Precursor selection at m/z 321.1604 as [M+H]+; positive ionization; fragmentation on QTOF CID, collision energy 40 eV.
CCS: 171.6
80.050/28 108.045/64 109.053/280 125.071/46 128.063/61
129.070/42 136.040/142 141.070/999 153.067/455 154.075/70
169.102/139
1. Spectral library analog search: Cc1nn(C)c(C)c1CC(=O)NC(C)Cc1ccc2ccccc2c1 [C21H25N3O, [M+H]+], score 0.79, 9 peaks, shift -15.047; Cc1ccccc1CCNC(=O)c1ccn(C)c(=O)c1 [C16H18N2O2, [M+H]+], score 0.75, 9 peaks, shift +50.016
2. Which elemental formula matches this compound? C20H20N2O2
3. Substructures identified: amide, benzene ring, pyridine
4. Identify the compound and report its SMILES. C(C)(Cc1ccc2ccccc2c1)NC(=O)c1ccn(C)c(=O)c1
5. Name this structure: 1-methyl-N-[1-(naphthalen-2-yl)propan-2-yl]-2-oxo-1,2-dihydropyridine-4-carboxamide
